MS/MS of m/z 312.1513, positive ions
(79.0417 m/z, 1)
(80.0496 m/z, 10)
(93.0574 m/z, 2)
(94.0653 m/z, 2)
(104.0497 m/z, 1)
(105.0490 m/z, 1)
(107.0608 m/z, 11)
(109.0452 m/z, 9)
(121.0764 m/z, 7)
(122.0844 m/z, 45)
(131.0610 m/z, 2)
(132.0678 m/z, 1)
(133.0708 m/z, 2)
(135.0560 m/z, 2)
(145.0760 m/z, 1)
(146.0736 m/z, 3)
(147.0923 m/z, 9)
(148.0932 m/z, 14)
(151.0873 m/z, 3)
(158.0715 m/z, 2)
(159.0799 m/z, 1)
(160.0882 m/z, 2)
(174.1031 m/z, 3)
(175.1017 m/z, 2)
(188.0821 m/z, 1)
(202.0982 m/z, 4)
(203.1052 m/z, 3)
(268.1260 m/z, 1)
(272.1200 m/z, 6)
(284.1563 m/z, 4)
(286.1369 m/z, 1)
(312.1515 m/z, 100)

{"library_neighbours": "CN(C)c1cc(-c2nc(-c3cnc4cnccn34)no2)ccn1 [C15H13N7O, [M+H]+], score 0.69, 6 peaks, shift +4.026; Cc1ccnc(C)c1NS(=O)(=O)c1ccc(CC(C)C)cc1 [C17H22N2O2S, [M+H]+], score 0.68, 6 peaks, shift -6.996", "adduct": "[M+H]+", "formula": "C18H18FN3O", "fragments": "122.0844 C7H10N2+, 107.0608 C6H7N2+, 80.0496 C5H6N+", "smiles": "C#CCN(Cc1ccc(F)cc1)C(=O)c1ccnc(N(C)C)c1", "instrument": "Bruker timsTOF Pro 2", "collision_energy": "20/40/60 eV combined", "ccs": "175.8"}
